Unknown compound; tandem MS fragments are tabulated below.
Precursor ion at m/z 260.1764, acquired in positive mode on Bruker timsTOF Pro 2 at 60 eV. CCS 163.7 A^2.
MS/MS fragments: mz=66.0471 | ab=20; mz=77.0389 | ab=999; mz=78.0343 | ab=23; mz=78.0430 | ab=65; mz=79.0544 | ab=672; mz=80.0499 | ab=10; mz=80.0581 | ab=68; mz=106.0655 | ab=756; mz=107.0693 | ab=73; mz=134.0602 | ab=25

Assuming [M+H]+, what neutral mass results? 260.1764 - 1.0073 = 259.1691 Da.
Only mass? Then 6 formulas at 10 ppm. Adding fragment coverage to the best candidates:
C12H22FN3O2 -1.9 ppm, 31%
C15H21N3O +2.6 ppm, 92%
C13H26NO2P -3.8 ppm, 26%
C8H18FN9 +8.5 ppm, 92%
Fragment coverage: C15H21N3O equals C8H18FN9. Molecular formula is C15H21N3O (+2.6 ppm, RDBE 7).
Subformula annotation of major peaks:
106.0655 C7H8N+, loss of C8H14N2O
79.0544 C6H7+, loss of C9H15N3O
77.0389 C6H5+, loss of C9H17N3O
Bond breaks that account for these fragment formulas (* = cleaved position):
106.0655 *c1ccc(C)nc1C
The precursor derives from N-cyclopropyl-2,6-dimethyl-N-(pyrrolidin-3-yl)pyridine-3-carboxamide (C15H21N3O), SMILES Cc1ccc(C(=O)N(C2CC2)C2CCNC2)c(C)n1.
